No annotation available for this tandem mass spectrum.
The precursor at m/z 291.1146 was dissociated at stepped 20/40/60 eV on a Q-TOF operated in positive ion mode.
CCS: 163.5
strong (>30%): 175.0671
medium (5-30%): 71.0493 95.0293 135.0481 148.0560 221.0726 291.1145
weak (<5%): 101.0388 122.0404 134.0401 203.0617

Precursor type [M+H]+; M(neutral) = 291.1146 - 1.0073 = 290.1073 Da.
Neutral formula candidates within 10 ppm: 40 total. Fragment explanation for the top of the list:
C15H15FN2O3 +2.3 ppm, 100%
C7H19FN4O5S +4.5 ppm, 94%
C9H16FN6O2P +5.8 ppm, 100%
C8H12F2N8O2 +7.6 ppm, 100%
C10H18N4O4S +8.4 ppm, 99%
Fragment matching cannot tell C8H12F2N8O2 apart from C15H15FN2O3; the correct formula is C15H15FN2O3 (+2.3 ppm, RDBE 9).
Interpreting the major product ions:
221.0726 C11H10FN2O2+, loss of C4H6O
203.0617 C11H8FN2O+, loss of C4H8O2
175.0671 C10H8FN2+, loss of C5H8O3
95.0293 C6H4F+, loss of C9H12N2O3
71.0493 C4H7O+, loss of C11H9FN2O2
Answer: C15H15FN2O3, O=C(Cc1ccn(-c2ccc(F)cc2)n1)OC1CCOC1
